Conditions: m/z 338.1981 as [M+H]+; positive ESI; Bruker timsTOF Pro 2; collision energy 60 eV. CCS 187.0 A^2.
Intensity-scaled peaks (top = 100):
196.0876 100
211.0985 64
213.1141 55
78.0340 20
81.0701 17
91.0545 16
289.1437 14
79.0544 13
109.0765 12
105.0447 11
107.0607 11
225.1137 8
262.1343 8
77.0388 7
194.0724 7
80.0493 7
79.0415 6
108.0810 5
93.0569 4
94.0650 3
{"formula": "C19H23N5O", "smiles": "NC12CCC(CNc3nc(-c4ccccn4)nc4c3CCC4)(C1)OC2"}
